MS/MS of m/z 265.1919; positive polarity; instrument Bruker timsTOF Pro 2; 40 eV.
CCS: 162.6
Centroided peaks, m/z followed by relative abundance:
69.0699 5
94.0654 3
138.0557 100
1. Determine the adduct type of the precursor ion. [M+H]+
2. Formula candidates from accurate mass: C12H25FN2O3 (-1.1 ppm), C13H29O3P (-3.1 ppm), C15H24N2O2 (+3.2 ppm), C8H21FN8O (+9.0 ppm); 8 CHNOPSFCl formulas within 10 ppm
3. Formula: C15H24N2O2
4. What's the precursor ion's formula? C15H25N2O2+
5. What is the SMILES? CCC1CCCCCN1C(=O)c1cc(C(C)C)on1
6. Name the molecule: 2-ethyl-1-[5-(propan-2-yl)-1,2-oxazole-3-carbonyl]azepane
